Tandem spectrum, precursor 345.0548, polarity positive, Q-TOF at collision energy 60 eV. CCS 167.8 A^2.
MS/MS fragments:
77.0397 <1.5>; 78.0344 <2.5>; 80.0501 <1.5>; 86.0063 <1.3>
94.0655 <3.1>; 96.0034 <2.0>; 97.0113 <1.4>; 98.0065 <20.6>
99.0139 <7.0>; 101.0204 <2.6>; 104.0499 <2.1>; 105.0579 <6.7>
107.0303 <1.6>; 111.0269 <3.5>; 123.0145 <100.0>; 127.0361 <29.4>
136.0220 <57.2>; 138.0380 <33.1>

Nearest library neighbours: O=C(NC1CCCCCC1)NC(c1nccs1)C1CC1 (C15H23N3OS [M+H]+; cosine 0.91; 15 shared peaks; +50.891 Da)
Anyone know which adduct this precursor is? [M+H]+
Enter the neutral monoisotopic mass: 344.0465
Which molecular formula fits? C14H14F2N2O2S2
Which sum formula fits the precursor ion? C14H15F2N2O2S2+
Major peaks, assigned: 136.0220 C7H6NS+; 99.0139 C4H5NS+
Output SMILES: O=S(=O)(Cc1c(F)cccc1F)NC(c1nccs1)C1CC1
